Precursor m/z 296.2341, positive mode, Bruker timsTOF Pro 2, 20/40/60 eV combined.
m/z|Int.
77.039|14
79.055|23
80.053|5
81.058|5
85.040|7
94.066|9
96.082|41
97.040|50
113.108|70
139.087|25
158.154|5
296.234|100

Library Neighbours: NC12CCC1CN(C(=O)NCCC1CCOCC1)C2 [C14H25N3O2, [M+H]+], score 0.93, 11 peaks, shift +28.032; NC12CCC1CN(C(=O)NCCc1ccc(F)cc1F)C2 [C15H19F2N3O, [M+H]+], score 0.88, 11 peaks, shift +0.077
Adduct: [M+H]+
Formula: C16H29N3O2
Fragments: 139.087 C7H11N2O+; 113.108 C6H13N2+; 97.040 C4H5N2O+; 96.082 C6H10N+; 94.066 C6H8N+; 85.040 C3H5N2O+; 79.055 C6H7+; 77.039 C6H5+
Smiles: CC(C)(CNC(=O)N1CC2CCC2(N)C1)C1CCOCC1
